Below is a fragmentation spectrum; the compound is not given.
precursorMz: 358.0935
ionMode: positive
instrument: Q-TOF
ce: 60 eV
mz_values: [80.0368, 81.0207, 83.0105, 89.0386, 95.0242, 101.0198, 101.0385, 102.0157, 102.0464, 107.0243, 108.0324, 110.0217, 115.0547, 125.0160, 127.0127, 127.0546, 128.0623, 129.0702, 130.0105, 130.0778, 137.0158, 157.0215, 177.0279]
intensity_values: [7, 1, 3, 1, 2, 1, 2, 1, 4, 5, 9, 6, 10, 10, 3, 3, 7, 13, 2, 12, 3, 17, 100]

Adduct [M+H]+ -> M = 358.0935 - 1.0073 = 357.0862 Da
Filtering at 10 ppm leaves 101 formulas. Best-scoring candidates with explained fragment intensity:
C16H15ClF3N3O +1.8 ppm, 100%
C11H15N7O5S +1.9 ppm, 100%
C13H12N9O2P +3.0 ppm, 100%
C14H11F4N5O2 +3.7 ppm, 100%
Coverage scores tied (C16H15ClF3N3O, C11H15N7O5S); formula set to C16H15ClF3N3O (+1.8 ppm, RDBE 9).
Diagnostic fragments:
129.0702 C10H9+, loss of C6H7ClF3N3O
115.0547 C9H7+, loss of C7H9ClF3N3O
107.0243 C5H3N2O+, loss of C11H13ClF3N
80.0368 C4H4N2+, loss of C12H12ClF3NO
Structural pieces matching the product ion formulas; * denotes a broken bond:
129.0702 *CC1(c2cccc(*)c2)CC1
115.0547 *c1cccc(C2(*)CC2)c1
107.0243 *Cn1cc(C(*)=O)cn1
80.0368 *Cn1cc(*)cn1
Taken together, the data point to N-{[1-(3-chlorophenyl)cyclopropyl]methyl}-1-(2,2,2-trifluoroethyl)-1H-pyrazole-4-carboxamide (C16H15ClF3N3O; O=C(NCC1(c2cccc(Cl)c2)CC1)c1cnn(CC(F)(F)F)c1).
